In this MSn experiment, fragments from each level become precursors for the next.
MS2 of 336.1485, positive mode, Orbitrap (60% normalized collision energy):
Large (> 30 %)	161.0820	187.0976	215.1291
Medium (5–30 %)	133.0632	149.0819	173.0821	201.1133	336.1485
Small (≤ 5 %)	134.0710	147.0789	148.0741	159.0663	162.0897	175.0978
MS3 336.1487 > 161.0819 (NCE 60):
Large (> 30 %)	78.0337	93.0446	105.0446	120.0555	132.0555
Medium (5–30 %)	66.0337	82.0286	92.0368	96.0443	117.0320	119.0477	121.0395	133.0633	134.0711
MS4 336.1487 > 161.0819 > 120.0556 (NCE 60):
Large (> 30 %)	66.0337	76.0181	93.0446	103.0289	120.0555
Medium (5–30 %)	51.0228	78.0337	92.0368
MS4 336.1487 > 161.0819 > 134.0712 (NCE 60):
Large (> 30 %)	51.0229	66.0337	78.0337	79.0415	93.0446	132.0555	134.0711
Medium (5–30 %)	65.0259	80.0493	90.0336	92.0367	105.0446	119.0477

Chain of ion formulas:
C15H22N5O2S+ -(C7H13NO2S)-> C8H9N4+ -(C2H3N)-> C6H6N3+
C15H22N5O2S+ -(C7H13NO2S)-> C8H9N4+ -(CHN)-> C7H8N3+
1. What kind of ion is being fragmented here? [M+H]+
2. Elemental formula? C15H21N5O2S
3. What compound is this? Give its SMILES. Cn1c(N2CCCC(NS(=O)(=O)C3CC3)C2)nc2cccnc21
4. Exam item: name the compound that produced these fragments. N-(1-{3-methyl-3H-imidazo[4,5-b]pyridin-2-yl}piperidin-3-yl)cyclopropanesulfonamide
